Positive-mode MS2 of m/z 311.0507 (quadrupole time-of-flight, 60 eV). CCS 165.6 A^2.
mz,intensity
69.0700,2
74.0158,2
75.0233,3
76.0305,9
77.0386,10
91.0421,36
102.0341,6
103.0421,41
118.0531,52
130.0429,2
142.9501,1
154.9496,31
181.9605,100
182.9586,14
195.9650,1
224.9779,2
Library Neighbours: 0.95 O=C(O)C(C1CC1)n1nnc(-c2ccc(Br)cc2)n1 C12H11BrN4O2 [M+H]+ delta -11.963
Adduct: [M+H]+
Formula: C12H15BrN4O
Fragments: 154.9496 C6H4Br+; 77.0386 C6H5+; 76.0305 C6H4+; 75.0233 C6H3+
Smiles: CC(C)(O)CCn1nnc(-c2ccc(Br)cc2)n1
Name: 4-[5-(4-bromophenyl)-2H-1,2,3,4-tetrazol-2-yl]-2-methylbutan-2-ol
